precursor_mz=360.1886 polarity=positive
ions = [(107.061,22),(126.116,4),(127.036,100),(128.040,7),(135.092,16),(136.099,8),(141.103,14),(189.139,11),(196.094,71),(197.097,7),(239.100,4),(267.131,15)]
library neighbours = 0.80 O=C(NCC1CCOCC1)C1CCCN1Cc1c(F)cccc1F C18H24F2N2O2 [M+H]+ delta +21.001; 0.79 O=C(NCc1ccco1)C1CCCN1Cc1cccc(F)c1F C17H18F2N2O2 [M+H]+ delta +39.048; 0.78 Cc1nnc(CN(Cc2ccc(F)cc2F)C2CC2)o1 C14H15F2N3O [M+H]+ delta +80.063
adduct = [M+H]+
candidate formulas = C20H23F2N3O (+1.1 ppm), C17H24F3N3O2 (-2.1 ppm), C12H30FN5O2S2 (-3.3 ppm); 47 CHNOPSFCl formulas within 10 ppm
formula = C20H23F2N3O
fragments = 267.131 C14H17F2N2O+; 196.094 C11H12F2N+; 141.103 C7H13N2O+; 127.036 C7H5F2+; 107.061 C6H7N2+
smiles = CCN(Cc1ccccn1)C1CCCN(Cc2ccc(F)cc2F)C1=O
name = 1-[(2,4-difluorophenyl)methyl]-3-{ethyl[(pyridin-2-yl)methyl]amino}piperidin-2-one
instrument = Bruker timsTOF Pro 2
collision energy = 40 eV
ccs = 182.0
